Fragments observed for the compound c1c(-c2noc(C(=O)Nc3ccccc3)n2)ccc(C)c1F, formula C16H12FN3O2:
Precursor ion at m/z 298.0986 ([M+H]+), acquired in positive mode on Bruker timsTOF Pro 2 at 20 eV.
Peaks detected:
strong (>30%): 151.067
medium (5-30%): 120.045 177.046 92.050
weak (<5%): 109.045 77.039
CCS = 249.4
